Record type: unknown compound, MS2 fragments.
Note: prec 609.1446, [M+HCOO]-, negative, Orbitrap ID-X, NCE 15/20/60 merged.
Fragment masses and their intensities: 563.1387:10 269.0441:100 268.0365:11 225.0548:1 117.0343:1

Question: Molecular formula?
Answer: C26H28O14
Question: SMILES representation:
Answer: O=c1cc(-c2ccc(O)cc2)oc2cc(OC3OC(CO)C(O)C(O)C3OC3OCC(O)(CO)C3O)cc(O)c12
Question: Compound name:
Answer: apiin
Question: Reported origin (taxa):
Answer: Petroselinum crispum, Linum salsoloides, Limonium axillare and others
